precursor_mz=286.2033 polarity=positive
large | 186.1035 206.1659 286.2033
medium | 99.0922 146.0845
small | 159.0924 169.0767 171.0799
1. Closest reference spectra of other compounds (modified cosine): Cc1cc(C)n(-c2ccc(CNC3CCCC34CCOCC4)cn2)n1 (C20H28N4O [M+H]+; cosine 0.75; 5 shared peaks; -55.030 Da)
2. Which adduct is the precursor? [M+H]+
3. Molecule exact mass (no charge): 285.1953
4. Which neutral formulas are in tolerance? C16H23N5 (+2.4 ppm), C10H25F2N5O2 (-5.6 ppm), C13H27N5S (-9.4 ppm); 6 CHNOPSFCl formulas within 10 ppm
5. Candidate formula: C16H23N5
6. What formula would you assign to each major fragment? 206.1659 C12H20N3+, 186.1035 C11H12N3+, 99.0922 C5H11N2+
7. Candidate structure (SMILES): CN1CCN(Cc2cccc(NCc3cc[nH]n3)c2)CC1
8. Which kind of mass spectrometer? Bruker timsTOF Pro 2
9. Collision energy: 20 eV
10. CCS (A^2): 163.4
